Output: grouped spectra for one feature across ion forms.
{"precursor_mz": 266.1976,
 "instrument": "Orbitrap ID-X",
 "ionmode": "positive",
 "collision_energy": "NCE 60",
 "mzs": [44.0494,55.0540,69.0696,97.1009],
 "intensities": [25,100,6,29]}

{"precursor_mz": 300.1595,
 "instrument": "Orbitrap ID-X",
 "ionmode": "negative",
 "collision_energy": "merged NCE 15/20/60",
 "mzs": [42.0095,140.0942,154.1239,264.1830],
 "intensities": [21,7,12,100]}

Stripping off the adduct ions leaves 265.1903 from 266.1976 as [M+H]+, 265.1901 from 300.1595 as [M+Cl]-.
Write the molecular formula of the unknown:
C13H23N5O
Label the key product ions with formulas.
from the [M+Cl]- precursor, 264.1830 C13H22N5O-; 154.1239 C9H16NO-; 140.0942 C5H10N5-
Structure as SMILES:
CC(CN(C)C(=O)C1CCCC1(C)C)c1nn[nH]n1
